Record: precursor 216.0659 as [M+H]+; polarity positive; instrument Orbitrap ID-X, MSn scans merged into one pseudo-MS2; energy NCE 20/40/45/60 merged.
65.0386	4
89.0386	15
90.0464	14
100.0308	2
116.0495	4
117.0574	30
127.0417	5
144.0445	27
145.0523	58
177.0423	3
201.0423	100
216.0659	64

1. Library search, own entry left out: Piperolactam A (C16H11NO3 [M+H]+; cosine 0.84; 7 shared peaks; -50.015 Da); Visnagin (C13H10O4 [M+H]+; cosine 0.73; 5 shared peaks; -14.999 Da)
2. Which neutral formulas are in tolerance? C12H9NO3 (+1.8 ppm), C7H12F3NOS (-2.5 ppm), C9H10FNO4 (-3.5 ppm); 6 CHNOPSFCl formulas within 5 ppm
3. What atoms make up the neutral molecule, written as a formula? C12H9NO3
4. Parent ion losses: CH3 (a methyl radical) to 201.0423
5. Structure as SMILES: COc1c2ccoc2nc2c(O)cccc12
6. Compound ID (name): Robustine
7. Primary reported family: Rutaceae
